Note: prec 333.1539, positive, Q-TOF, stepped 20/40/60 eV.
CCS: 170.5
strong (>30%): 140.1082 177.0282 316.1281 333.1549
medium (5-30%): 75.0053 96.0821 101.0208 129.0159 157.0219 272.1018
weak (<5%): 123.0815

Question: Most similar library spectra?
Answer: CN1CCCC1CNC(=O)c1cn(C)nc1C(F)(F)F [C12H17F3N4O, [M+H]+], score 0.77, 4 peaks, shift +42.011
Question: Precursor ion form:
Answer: [M+H]+
Question: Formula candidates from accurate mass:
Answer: C15H24O8 (-1.5 ppm), C14H19F3N4O2 (+1.8 ppm), C13H25N4O2PS (+9.2 ppm); 52 CHNOPSFCl formulas within 10 ppm
Question: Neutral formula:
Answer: C14H19F3N4O2
Question: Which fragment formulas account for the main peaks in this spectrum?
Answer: 316.1281 C14H17F3N3O2+, 272.1018 C12H13F3N3O+, 177.0282 C6H4F3N2O+, 140.1082 C8H14NO+, 96.0821 C6H10N+
Question: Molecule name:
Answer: 2-{1-[4-methyl-3-(trifluoromethyl)-1H-pyrazole-5-carbonyl]azepan-4-yl}acetamide
Question: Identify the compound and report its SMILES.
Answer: Cc1c(C(F)(F)F)n[nH]c1C(=O)N1CCCC(CC(N)=O)CC1
